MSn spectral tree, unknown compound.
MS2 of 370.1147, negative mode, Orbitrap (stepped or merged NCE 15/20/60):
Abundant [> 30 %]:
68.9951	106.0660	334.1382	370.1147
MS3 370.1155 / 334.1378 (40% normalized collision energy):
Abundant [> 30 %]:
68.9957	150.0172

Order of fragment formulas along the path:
C14H20ClF3N3O3-, minus ClH gives C14H19F3N3O3-
What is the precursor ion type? [M+Cl]-. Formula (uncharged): C14H20F3N3O3. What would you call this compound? 3-methyl-N-[2-methyl-2-(morpholin-4-yl)propyl]-5-(trifluoromethyl)-1,2-oxazole-4-carboxamide. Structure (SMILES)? Cc1noc(C(F)(F)F)c1C(=O)NCC(C)(C)N1CCOCC1.
